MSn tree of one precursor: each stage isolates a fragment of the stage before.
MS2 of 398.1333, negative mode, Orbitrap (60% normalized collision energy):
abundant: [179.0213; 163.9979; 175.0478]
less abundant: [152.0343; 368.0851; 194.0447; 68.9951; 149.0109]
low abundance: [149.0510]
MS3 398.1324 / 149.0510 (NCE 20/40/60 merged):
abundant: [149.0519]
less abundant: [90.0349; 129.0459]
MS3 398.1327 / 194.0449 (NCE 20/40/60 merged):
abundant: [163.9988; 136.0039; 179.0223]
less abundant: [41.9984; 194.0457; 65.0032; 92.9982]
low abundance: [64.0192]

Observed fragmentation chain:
C18H19F3N3O4-, minus C10H13F2NO4 gives C8H6FN2-
C18H19F3N3O4-, minus C9H11F3N2 gives C9H8NO4-
How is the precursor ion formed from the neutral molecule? [M-H]-. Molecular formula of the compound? C18H20F3N3O4. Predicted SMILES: COc1cc(NC(=O)Cn2nc(C(F)(F)F)c3c2CCC3)cc(OC)c1OC.
